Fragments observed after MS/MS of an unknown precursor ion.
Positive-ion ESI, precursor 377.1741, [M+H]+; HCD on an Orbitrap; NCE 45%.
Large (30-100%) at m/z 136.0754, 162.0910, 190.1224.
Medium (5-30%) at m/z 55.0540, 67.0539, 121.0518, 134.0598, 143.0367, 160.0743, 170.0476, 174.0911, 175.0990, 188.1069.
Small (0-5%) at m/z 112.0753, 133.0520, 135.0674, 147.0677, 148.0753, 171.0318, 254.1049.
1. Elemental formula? C19H25ClN4O2
2. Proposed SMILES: COc1ccccc1N1CCC(NC(=O)Cn2nc(C)c(Cl)c2C)CC1
